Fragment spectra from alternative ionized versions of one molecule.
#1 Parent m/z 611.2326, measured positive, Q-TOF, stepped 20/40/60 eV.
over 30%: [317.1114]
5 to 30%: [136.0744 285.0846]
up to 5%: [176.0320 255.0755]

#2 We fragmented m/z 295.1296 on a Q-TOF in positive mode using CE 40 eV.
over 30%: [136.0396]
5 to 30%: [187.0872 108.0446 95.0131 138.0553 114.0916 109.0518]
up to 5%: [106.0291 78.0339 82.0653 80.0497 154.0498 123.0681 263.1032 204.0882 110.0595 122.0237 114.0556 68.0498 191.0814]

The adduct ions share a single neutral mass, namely 294.1217 from 611.2326 as [2M+Na]+, 294.1223 from 295.1296 as [M+H]+.
FORMULA	C14H18N2O5
FRAGMENTS	from the [2M+Na]+ precursor, 317.1114 C14H18N2NaO5+; 285.0846 C13H14N2NaO4+; 136.0744 C6H11NNaO+
SMILES	COCC1(C(=O)O)CCCN1C(=O)c1ccc(OC)nc1
